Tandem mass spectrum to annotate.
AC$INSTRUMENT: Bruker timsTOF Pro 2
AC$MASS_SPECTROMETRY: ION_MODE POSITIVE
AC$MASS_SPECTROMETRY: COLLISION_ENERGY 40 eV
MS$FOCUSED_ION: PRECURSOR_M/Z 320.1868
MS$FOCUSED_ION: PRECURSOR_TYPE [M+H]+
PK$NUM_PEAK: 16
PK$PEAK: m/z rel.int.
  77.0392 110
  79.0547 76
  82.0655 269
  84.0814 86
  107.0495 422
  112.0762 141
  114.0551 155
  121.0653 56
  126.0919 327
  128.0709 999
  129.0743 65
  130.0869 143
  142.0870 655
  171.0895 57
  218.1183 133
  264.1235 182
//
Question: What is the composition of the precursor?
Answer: C18H26NO4+
Question: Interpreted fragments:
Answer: 264.1235 C14H18NO4+; 142.0870 C7H12NO2+; 130.0869 C6H12NO2+; 128.0709 C6H10NO2+; 126.0919 C7H12NO+; 114.0551 C5H8NO2+; 107.0495 C7H7O+; 82.0655 C5H8N+
Question: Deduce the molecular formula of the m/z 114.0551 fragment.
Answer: C5H8NO2+
Question: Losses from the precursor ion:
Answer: C4H8 (butene) to 264.1235
Question: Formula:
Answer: C18H25NO4
Question: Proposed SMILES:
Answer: CC(C)(C)c1ccccc1OCC(=O)N1CCC(C(=O)O)CC1
